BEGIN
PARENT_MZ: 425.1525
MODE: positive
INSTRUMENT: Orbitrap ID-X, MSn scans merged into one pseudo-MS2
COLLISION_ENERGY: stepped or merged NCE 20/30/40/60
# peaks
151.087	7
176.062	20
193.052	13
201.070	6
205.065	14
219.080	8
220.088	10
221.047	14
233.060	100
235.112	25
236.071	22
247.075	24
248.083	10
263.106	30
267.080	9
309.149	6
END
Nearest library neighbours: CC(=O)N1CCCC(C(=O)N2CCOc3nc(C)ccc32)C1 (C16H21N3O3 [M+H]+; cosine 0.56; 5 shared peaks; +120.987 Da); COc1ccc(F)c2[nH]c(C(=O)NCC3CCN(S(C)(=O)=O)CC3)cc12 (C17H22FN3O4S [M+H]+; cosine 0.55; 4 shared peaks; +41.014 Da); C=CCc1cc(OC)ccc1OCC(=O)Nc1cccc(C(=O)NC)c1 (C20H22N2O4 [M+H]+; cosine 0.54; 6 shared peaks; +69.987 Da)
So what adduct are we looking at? [M+H]+
Candidate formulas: C21H26F2N2OS2 (-0.6 ppm), C23H24N2O4S (-1.1 ppm), C16H27ClFN4O4P (+2.3 ppm), C10H20F4N8O6 (+2.4 ppm), C19H26ClN4O3P (+5.0 ppm); 109 CHNOPSFCl formulas within 5 ppm
Composition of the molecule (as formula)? C23H24N2O4S
Assigned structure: c1cc2ccccc2c(C2C(C(=O)OCC)=C(CCC)N=C3SCC(=O)N32)c1OC
Known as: ETHYL 5-(2-METHOXYNAPHTHALEN-1-YL)-3-OXO-7-PROPYL-2H,3H,5H-[1,3]THIAZOLO[3,2-A]PYRIMIDINE-6-CARBOXYLATE
